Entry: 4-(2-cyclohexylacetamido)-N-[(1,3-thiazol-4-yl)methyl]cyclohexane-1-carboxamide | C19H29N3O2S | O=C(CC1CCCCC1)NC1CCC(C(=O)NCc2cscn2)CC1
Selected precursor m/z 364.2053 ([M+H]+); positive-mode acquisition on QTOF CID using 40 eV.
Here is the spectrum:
strong (>30%): 115.034 [C4H7N2S+] 126.092 [C7H12NO+]
medium (5-30%): 97.102 [C7H13+] 98.007 [C4H4NS+] 222.107 [C11H16N3S+]
weak (<5%): 81.071 [C6H9+] 83.087 [C6H11+] 223.091 [C11H15N2OS+] 240.117 [C11H18N3OS+]
Ion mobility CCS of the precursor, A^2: 190.3
